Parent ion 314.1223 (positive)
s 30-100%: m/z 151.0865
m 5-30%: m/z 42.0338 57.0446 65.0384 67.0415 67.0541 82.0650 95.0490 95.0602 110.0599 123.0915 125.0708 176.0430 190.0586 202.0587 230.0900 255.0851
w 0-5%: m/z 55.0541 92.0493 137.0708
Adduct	[M+H]+
Formula	C13H14F3N5O
Precursor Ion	C13H15F3N5O+
Fragments	230.0900 C10H11F3N3+, 190.0586 C7H7F3N3+, 151.0865 C8H11N2O+, 82.0650 C5H8N+, 67.0541 C5H7+
Smiles	Cc1nnc(C2CCCN(c3nccc(C(F)(F)F)n3)C2)o1
Instrument	Orbitrap ID-X
Collision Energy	NCE 60
